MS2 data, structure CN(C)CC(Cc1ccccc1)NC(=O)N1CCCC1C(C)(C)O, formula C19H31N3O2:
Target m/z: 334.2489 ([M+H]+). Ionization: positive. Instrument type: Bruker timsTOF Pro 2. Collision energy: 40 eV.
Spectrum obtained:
(205.134,100.0) [C12H17N2O+]
(271.181,76.3) [C17H23N2O+]
(162.129,76.2) [C11H16N+]
(112.113,63.2) [C7H14N+]
(91.055,56.1) [C7H7+]
(117.071,18.9) [C9H9+]
(289.191,17.2) [C17H25N2O2+]
(138.093,16.2) [C8H12NO+]
